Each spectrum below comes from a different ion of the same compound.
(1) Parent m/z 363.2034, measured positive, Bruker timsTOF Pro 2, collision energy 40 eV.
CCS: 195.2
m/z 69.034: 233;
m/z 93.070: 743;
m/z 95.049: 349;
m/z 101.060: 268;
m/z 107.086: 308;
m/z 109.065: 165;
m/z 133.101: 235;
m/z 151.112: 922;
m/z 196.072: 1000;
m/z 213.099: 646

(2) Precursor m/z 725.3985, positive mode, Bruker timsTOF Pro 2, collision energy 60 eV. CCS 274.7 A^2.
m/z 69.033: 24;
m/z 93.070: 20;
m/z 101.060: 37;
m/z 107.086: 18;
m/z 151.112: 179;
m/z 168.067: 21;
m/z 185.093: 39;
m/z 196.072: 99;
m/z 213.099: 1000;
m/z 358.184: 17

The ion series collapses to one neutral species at 362.1961 from 363.2034 as [M+H]+; 362.1956 from 725.3985 as [2M+H]+.
FORMULA	C18H26N4O4
FRAGMENTS	from the [2M+H]+ precursor, 213.099 C8H13N4O3+; 196.072 C8H10N3O3+; 151.112 C10H15O+; 101.060 C5H9O2+
SMILES	COC1COCC1n1cc(C(=O)NC23CC4CC(CC(O)(C4)C2)C3)nn1
